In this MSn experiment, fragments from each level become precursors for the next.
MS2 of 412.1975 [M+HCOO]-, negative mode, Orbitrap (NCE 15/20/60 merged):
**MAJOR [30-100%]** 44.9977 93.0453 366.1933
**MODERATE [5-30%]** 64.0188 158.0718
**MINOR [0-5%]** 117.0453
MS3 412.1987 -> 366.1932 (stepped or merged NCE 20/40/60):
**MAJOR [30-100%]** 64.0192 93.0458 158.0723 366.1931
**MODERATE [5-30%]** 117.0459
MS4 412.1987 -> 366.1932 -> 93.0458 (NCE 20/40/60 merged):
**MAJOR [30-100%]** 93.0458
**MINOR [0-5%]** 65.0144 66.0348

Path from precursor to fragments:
C21H26N5O4- -(CH2O2)-> C20H24N5O2- -(C15H19N3O2)-> C5H5N2-
1. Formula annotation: C20H25N5O2
2. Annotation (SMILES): Cc1c(C(=O)NC2CCN(C(=O)C3CC3)CC2C)cnn1-c1ccncc1
